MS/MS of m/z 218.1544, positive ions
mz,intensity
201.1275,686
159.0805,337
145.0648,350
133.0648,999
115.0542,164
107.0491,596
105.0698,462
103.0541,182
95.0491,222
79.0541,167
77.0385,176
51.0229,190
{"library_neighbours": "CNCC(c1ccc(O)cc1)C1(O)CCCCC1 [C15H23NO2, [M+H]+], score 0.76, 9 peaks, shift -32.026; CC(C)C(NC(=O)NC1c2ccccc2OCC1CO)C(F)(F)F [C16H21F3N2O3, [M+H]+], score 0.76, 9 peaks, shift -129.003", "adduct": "[M+H-H2O]+", "candidate_formulas": "C7H21N7S (-1.0 ppm), C14H21NO2 (+2.0 ppm), C11H22FNO3 (-2.9 ppm)", "formula": "C14H21NO2", "fragments": "201.1275 C14H17O+; 145.0648 C10H9O+; 133.0648 C9H9O+; 107.0491 C7H7O+; 105.0698 C8H9+", "diagnostic_ions": "77.0385 = phenyl", "class": "Organic oxygen compounds > Organooxygen compounds > Alcohols and polyols", "smiles": "c1cc(C(CN)C2(O)CCCCC2)ccc1O", "instrument": "Orbitrap ID-X, MSn scans merged into one pseudo-MS2", "collision_energy": "merged NCE 15/20/40/60"}
